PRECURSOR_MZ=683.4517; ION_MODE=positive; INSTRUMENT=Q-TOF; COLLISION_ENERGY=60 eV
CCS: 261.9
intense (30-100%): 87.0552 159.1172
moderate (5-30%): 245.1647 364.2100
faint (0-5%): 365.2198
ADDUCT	[2M+H]+
FORMULA	C19H27N5O
GROUPS	urea, benzene ring
SMILES	c1c(C(C)NC(=O)NCCn2cnnc2CC)ccc2c1CCCC2
